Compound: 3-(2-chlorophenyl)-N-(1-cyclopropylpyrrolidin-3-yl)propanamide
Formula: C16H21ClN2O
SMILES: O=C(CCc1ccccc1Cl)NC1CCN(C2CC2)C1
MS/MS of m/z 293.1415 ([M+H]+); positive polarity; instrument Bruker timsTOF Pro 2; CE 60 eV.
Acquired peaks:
strong (>30%): 77.039 103.055 125.016
medium (5-30%): 70.065 80.049 82.065 89.039 94.065 95.073 110.097 139.031
weak (<5%): 68.050 98.999 102.046 108.081
